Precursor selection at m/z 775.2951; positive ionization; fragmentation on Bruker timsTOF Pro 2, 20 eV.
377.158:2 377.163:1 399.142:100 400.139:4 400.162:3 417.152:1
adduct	[2M+Na]+
formula	C21H20N4O3
